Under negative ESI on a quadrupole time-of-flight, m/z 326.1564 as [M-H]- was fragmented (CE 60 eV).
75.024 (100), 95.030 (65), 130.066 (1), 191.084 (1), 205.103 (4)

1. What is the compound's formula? C20H22FNO2
2. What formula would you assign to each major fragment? 95.030 C6H4F-; 75.024 C6H3-
3. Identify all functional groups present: carboxylic acid; tertiary amine; benzene ring; piperidine; aryl fluoride
4. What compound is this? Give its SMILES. CC(c1ccccc1F)N1CCC(c2ccccc2C(=O)O)CC1
